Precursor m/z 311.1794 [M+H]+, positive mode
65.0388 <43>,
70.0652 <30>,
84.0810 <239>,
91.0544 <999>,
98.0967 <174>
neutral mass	310.1715
formula	C16H26N2O2S
precursor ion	C16H27N2O2S+
rdbe	5
smiles	C(CC(C)NS(=O)(=O)N1CCCC(C)C1)c1ccccc1
instrument	Bruker timsTOF Pro 2
collision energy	60 eV
ccs	165.3
